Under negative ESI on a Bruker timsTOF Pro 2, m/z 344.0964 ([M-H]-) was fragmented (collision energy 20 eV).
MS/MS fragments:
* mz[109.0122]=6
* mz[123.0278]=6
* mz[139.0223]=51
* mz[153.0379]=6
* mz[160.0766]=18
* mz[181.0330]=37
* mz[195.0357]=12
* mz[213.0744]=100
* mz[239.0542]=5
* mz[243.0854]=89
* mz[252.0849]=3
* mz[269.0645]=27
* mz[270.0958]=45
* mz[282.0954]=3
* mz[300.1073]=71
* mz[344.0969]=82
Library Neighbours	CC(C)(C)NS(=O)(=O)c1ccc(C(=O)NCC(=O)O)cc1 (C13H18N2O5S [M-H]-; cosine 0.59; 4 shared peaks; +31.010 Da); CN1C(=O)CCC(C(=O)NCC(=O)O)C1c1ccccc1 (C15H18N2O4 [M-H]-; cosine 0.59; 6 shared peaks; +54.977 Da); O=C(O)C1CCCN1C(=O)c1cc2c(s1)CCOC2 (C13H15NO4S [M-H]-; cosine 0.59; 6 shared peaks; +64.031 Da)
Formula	C18H19NO4S
Rdbe	10
Groups	carboxylic acid; amide; benzene ring; thiophene
Smiles	Cc1ccc(CN(CC(=O)O)C(=O)c2cc3c(s2)CCOC3)cc1
